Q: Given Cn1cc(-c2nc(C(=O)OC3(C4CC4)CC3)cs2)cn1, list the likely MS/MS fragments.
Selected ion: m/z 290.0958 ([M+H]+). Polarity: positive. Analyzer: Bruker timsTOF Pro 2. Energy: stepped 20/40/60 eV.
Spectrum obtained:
m/z (Th)  rel. int.
-------------------
77.0383   24
79.0540   48
81.0697   32
120.0558  32
164.0280  12
192.0231  100
194.0202  6
210.0333  8
272.0856  18
290.0960  23
